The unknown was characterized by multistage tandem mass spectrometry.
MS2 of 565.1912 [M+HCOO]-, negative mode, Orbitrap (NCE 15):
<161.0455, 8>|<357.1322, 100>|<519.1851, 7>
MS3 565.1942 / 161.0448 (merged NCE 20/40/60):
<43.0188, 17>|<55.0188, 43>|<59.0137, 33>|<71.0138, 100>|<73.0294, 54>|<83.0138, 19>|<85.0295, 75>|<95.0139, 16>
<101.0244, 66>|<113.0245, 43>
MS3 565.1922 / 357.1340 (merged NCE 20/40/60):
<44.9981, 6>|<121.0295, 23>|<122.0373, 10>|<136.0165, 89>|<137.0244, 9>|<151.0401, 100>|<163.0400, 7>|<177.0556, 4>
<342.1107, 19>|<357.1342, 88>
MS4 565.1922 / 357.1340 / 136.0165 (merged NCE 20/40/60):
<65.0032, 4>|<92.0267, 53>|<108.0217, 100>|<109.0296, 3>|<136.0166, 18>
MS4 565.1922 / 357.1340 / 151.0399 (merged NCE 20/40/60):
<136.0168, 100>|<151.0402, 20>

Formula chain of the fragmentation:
C27H33O13-, minus C21H24O8 gives C6H9O5-
C27H33O13-, minus C7H12O7 gives C20H21O6-, minus C13H17O3 gives C7H4O3-
C27H33O13-, minus C7H12O7 gives C20H21O6-, minus C12H14O3 gives C8H7O3-
formula: C26H32O11
class: Lignans, neolignans and related compounds > Lignan glycosides
smiles: COc1cc(C2OCC3C(c4ccc(OC5OC(CO)C(O)C(O)C5O)c(OC)c4)OCC23)ccc1O
name: Symplocosin
